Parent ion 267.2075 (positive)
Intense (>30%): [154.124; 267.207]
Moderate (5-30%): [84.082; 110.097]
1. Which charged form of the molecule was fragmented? [M+H]+
2. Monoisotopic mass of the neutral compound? 266.1994
3. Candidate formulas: C15H26N2O2 (+3.0 ppm), C10H27ClN6 (+6.2 ppm), C8H23FN8O (+8.8 ppm); 5 CHNOPSFCl formulas within 10 ppm
4. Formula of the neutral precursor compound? C15H26N2O2
5. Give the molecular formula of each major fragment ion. 154.124 C9H16NO+, 110.097 C7H12N+, 84.082 C5H10N+
6. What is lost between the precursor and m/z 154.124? C6H11NO
7. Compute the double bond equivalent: 4
8. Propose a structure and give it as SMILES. O=C(CN1CCCC2COCCC21)N1CCCCC1
9. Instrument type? Bruker timsTOF Pro 2
10. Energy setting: 20/40/60 eV combined
11. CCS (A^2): 165.1
